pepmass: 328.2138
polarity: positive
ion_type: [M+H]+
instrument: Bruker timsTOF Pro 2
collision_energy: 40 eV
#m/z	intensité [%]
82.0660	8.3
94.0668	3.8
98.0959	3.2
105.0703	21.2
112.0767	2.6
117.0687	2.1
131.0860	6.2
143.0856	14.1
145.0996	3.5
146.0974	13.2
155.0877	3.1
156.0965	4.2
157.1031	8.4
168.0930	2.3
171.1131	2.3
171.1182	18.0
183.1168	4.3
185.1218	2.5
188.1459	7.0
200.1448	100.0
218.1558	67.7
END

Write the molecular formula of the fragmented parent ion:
C18H26N5O+
Annotated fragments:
218.1558 C14H20NO+; 200.1448 C14H18N+; 105.0703 C8H9+
Any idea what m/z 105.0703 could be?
C8H9+
Elemental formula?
C18H25N5O
Key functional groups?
alcohol, tertiary amine, benzene ring, piperidine
Assigned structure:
c1(CN2CCC(O)(Cc3cccc(C)c3)CC2)nnnn1C1CC1
Q: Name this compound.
1-[(1-cyclopropyl-1H-1,2,3,4-tetrazol-5-yl)methyl]-4-[(3-methylphenyl)methyl]piperidin-4-ol
